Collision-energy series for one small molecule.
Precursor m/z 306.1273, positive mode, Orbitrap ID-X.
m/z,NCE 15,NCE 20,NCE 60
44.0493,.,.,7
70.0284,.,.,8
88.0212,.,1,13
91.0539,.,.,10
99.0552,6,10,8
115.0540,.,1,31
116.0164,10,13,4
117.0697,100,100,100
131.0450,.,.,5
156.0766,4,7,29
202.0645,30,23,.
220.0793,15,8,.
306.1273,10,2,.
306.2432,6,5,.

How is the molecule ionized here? [M+H]+
For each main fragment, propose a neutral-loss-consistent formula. 220.0793 C12H14NOS+, 202.0645 C7H12N3O2S+, 156.0766 C6H10N3O2+, 117.0697 C9H9+, 116.0164 C4H6NOS+, 115.0540 C9H7+, 91.0539 C7H7+, 88.0212 C3H6NS+
Neutral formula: C15H19N3O2S
Identity: 1-(7-phenyl-1,4-thiazepane-4-carbonyl)imidazolidin-2-one
Suggested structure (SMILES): O=C1NCCN1C(=O)N1CCSC(c2ccccc2)CC1
